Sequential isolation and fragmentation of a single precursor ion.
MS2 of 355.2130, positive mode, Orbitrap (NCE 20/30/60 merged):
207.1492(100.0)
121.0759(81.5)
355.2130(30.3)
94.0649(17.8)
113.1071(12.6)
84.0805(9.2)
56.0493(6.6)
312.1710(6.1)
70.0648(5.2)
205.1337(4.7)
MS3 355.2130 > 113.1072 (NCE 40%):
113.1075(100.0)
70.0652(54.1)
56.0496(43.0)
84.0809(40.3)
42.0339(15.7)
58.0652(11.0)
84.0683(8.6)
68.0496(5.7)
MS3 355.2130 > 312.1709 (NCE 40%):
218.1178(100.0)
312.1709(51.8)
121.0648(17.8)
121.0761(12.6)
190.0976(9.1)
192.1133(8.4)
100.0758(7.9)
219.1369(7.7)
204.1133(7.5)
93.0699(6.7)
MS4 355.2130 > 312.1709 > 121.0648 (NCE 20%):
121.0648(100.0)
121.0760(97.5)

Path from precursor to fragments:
C20H27N4O2+ -(C14H14N2O2)-> C6H13N2+
C20H27N4O2+ -(C2H5N)-> C18H22N3O2+ -(C10H13N3O)-> C8H9O+
1. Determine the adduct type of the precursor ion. [M+H]+
2. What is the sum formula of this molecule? C20H26N4O2
3. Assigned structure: O=C(C1CCc2[nH]ncc2C1)N1CCN(CCOc2ccccc2)CC1
4. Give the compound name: 5-[4-(2-phenoxyethyl)piperazine-1-carbonyl]-4,5,6,7-tetrahydro-1H-indazole
